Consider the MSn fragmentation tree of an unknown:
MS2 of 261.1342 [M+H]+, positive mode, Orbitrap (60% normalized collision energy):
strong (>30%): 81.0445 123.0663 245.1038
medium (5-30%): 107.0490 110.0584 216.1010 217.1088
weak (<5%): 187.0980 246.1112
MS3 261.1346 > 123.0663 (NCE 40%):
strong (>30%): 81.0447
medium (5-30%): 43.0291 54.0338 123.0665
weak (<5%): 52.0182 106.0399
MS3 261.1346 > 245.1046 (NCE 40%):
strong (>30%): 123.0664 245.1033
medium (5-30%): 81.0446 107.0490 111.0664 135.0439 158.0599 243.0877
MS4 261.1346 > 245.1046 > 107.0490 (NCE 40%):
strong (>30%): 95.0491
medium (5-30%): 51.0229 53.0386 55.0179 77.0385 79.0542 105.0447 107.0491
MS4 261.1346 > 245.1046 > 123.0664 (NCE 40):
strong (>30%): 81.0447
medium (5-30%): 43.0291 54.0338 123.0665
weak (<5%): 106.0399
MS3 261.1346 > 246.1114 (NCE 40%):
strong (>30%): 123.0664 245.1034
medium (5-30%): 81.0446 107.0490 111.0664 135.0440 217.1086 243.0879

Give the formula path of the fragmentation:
C13H17N4O2+ -(C8H10O2)-> C5H7N4+
C13H17N4O2+ -(CH4)-> C12H13N4O2+ -(C5H6N4O)-> C7H7O+
C13H17N4O2+ -(CH4)-> C12H13N4O2+ -(C7H6O2)-> C5H7N4+
C13H17N4O2+ -(CH3)-> C12H14N4O2+
What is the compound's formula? C13H16N4O2. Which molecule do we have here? Diaveridine. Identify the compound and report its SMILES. COc1ccc(Cc2cnc(N)nc2N)cc1OC.
